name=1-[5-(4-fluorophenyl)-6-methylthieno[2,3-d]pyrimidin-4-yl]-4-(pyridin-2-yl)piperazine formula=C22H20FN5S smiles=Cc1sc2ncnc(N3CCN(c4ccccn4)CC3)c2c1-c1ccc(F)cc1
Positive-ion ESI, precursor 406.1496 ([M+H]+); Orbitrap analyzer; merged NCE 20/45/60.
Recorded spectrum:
tall (> 30 %): 286.0810 [C15H13FN3S+] / 406.1494 [C22H21FN5S+]
medium (5–30 %): 44.0492 [C2H6N+] / 121.0756 [C7H9N2+] / 147.0913 [C9H11N2+]
short (≤ 5 %): 96.0439 / 243.0386 [C13H8FN2S+]
